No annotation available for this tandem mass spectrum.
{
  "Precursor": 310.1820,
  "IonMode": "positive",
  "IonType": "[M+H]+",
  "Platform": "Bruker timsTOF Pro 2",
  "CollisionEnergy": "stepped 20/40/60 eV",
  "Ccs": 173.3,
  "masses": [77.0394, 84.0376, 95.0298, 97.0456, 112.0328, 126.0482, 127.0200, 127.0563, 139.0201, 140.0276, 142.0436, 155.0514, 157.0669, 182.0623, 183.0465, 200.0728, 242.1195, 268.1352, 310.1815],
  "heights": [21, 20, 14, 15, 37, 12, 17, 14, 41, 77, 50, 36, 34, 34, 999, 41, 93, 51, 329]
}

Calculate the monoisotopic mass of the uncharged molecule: 309.1740
Ion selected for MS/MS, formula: C17H25FNO3+
MS2 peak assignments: 242.1195 C12H17FNO3+, 183.0465 C9H8FO3+, 140.0276 C7H5FO2+
Fragment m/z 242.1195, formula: C12H17FNO3+
Anyone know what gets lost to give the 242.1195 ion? C5H8
Composition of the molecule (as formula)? C17H24FNO3
Double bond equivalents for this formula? 6
Write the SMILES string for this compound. COc1cc(F)c(C(=O)N(CC2CC2C)C(C)C)cc1OC
So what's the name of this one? 2-fluoro-4,5-dimethoxy-N-[(2-methylcyclopropyl)methyl]-N-(propan-2-yl)benzamide
